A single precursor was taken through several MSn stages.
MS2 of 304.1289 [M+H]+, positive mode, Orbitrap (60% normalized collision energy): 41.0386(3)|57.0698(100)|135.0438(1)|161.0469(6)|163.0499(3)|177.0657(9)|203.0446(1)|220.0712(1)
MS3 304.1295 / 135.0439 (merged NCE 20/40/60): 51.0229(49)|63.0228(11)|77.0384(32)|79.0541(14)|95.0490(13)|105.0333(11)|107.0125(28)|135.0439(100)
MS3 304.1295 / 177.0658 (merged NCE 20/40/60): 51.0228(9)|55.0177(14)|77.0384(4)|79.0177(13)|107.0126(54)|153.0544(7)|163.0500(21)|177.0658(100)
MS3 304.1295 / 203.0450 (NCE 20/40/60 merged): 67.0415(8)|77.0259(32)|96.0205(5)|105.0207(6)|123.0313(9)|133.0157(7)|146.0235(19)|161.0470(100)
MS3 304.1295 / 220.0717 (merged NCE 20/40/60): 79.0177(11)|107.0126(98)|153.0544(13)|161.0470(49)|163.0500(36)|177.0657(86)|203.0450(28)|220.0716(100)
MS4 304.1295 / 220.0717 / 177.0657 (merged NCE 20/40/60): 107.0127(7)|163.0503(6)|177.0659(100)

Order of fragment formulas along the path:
C15H18N3O4+, minus C7H11N3O2 gives C8H7O2+
C15H18N3O4+, minus C6H9NO2 gives C9H9N2O2+
C15H18N3O4+, minus C5H11NO gives C10H7N2O3+
C15H18N3O4+, minus C5H8O gives C10H10N3O3+, minus CHNO gives C9H9N2O2+
Question: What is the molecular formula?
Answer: C15H17N3O4
Question: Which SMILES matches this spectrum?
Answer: CC(C)(C)C(=O)Nc1nnc(-c2ccc3c(c2)OCCO3)o1
